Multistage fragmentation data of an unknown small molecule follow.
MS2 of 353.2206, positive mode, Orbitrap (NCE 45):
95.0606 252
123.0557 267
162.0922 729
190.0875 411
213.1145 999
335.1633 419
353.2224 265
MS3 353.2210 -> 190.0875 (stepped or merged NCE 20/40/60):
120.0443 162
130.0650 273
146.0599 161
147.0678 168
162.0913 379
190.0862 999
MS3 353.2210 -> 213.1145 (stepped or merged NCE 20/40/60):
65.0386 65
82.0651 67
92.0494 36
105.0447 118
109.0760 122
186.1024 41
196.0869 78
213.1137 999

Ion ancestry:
C20H30N2NaO2+ -(C9H18NNa)-> C11H12NO2+
C20H30N2NaO2+ -(C6H15NNaO)-> C14H15NO+
Q: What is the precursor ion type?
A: [M+Na]+
Q: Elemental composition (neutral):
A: C20H30N2O2
Q: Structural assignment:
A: CC(C)(C)CC(=O)NCC(=O)N1CCCC1CCc1ccccc1
